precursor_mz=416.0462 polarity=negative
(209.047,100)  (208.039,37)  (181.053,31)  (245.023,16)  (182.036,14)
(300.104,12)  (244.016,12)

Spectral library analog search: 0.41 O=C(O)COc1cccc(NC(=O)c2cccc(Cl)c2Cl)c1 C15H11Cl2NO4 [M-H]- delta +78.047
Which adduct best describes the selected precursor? [M+Cl]-
Mass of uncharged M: 381.0768
Possible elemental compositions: C12H17F6N3S2 (0.0 ppm), C21H16ClNO4 (0.0 ppm), C12H20N3O7PS (+2.2 ppm), C14H13ClF5N5 (-3.1 ppm); 77 CHNOPSFCl formulas within 5 ppm
Formula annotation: C21H16ClNO4
Note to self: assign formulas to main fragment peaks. 300.104 C20H14NO2-, 209.047 C13H7NO2-, 208.039 C13H6NO2-
What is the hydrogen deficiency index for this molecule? 14
Report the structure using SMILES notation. O=C(Nc1ccc(Cl)c(C(=O)O)c1)c1ccc(OCc2ccccc2)cc1
Instrument: Orbitrap ID-X
CE: NCE 60
